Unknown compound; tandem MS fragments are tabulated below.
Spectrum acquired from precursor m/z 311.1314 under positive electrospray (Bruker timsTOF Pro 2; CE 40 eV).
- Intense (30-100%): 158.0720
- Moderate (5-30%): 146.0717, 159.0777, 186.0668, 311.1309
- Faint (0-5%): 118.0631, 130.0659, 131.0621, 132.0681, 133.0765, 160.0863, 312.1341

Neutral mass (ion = [M+H]+): 311.1314 - 1.0073 = 310.1241 Da.
Candidates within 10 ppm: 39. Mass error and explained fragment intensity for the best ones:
C14H16F2N4O2 0.0 ppm, 97%
C17H15FN4O +3.7 ppm, 97%
C14H19FN4OS -7.2 ppm, 97%
C10H12F2N10 +8.6 ppm, 97%
C12H18N6O2S +9.4 ppm, 97%
Both C17H15FN4O and C10H12F2N10 account for the product ions equally. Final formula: C17H15FN4O (+3.7 ppm, RDBE 12).
Sub-formulas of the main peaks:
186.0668 C10H8N3O+, loss of C7H8FN
146.0717 C8H8N3+, loss of C9H8FNO
Parts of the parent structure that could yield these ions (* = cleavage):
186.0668 *C(=O)Cn1nccc1-c1ccncc1
146.0717 *n1nccc1-c1ccncc1
Conclusion: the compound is Cc1ccc(NC(=O)Cn2nccc2-c2ccncc2)cc1F, formula C17H15FN4O.
